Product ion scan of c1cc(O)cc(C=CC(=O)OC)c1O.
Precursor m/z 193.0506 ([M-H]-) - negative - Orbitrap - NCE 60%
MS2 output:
<mz>65.0026 65.0392 77.0390 89.0390 95.0496 105.0339 117.0338 123.0444 133.0287 161.0234</mz>
<intensity>40 5 9 14 21 8 37 9 100 20</intensity>
